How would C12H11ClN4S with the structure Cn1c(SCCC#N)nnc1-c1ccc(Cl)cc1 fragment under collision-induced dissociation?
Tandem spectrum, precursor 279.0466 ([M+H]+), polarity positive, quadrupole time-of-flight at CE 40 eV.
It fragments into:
dominant (30-100%) | 167.038 226.021 [C9H9ClN3S+]
intermediate (5-30%) | 111.000 [C6H4Cl+] 137.003 138.011 152.027 [C6H6N3S+] 153.022 [C5H5N4S+] 192.033 [C9H7ClN3+]
